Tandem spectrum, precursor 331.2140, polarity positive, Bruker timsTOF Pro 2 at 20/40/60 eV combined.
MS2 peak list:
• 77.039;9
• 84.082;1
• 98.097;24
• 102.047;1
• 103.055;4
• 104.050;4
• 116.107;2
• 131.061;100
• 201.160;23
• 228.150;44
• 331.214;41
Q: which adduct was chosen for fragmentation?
[M+H]+
Anyone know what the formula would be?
C18H26N4O2
Structure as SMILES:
CC(C)NC(=O)OCC1CCCCN1Cc1ccc2cn[nH]c2c1
